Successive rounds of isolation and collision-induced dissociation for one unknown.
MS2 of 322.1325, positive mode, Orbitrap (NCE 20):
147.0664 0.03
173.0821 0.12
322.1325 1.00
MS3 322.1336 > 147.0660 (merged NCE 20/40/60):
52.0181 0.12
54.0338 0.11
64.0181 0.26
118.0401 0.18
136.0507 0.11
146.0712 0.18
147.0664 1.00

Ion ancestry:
C14H20N5O2S+ -(C7H13NO2S)-> C7H7N4+
Q: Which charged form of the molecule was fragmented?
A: [M+H]+
Q: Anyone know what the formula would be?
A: C14H19N5O2S
Q: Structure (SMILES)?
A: CN(CC1CN(c2ccc3nccn3n2)C1)S(=O)(=O)C1CC1
Q: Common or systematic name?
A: N-[(1-{imidazo[1,2-b]pyridazin-6-yl}azetidin-3-yl)methyl]-N-methylcyclopropanesulfonamide
